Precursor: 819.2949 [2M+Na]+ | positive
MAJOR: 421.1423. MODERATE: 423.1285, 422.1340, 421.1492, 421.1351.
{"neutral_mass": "398.1510", "formula": "C21H23ClN4O2", "precursor_ion": "C42H46Cl2N8NaO4+", "instrument": "Bruker timsTOF Pro 2", "collision_energy": "40 eV"}
